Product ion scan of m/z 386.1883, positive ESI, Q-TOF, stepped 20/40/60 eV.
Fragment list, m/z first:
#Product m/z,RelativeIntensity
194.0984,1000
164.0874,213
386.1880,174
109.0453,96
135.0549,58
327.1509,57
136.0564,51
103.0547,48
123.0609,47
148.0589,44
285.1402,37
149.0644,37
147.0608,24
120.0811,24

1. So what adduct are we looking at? [M+H]+
2. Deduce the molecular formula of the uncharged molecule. C21H24FN3O3
3. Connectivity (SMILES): CNC(=O)C(NC(=O)CN1CCOC(c2cccc(F)c2)C1)c1ccccc1
